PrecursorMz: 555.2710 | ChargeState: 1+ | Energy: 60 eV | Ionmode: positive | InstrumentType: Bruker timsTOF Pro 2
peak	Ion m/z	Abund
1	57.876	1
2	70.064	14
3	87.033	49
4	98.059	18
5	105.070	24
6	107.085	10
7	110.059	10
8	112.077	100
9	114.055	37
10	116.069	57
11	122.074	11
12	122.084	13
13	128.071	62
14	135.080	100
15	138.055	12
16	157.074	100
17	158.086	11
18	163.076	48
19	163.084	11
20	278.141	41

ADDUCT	[2M+H]+
NEUTRAL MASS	277.1314
FORMULA	C15H19NO4
PRECURSOR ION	C30H39N2O8+
SMILES	Cc1cccc(C)c1OCC(=O)N1CCC(C(=O)O)C1
